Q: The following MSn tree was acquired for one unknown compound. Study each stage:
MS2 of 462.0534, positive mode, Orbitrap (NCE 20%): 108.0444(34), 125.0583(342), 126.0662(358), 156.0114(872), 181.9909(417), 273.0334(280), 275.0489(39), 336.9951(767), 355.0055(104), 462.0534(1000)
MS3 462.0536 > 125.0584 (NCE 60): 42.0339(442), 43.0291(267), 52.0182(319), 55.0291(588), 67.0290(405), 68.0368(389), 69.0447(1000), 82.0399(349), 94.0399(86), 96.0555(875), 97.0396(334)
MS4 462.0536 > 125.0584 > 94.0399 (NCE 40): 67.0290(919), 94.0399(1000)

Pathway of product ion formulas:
C18H16N5O6S2+ -(C13H9N2O5S2)-> C5H7N3O+ -(CH3O)-> C4H4N3+
Question: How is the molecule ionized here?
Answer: [M+H]+
Question: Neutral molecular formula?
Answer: C18H15N5O6S2
Question: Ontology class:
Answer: Benzenoids > Benzene and substituted derivatives > Benzenesulfonamides
Question: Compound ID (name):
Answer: Necrosulfonamide
Question: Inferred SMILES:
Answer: COc1nccnc1NS(=O)(=O)c1ccc(NC(=O)C=Cc2ccc([N+](=O)[O-])s2)cc1
